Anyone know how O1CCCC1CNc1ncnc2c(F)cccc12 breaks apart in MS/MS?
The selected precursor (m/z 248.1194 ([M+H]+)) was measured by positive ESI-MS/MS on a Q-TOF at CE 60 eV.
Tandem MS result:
strong (>30%): 188.0635 [C10H7FN3+] 187.0663 [C11H8FN2+] 149.0517 [C8H6FN2+] 148.0434 [C8H5FN2+] 147.0364 [C8H4FN2+] 127.0302 121.0331 102.0347 100.0194
medium (5-30%): 176.0641 [C9H7FN3+] 175.0678 [C10H8FN2+] 164.0629 [C8H7FN3+] 156.0571 155.0363 129.0454 120.0258
